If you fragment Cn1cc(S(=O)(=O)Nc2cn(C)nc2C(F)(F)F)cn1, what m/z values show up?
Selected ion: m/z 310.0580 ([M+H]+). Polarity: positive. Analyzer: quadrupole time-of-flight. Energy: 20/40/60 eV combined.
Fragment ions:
mz,intensity,formula
81.046,15,
82.053,38,C4H6N2+
145.007,9,C4H5N2O2S+
164.044,12,C5H5F3N3+
165.052,34,
206.084,11,
226.090,19,
310.059,100,C9H11F3N5O2S+
CCS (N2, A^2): 162.2
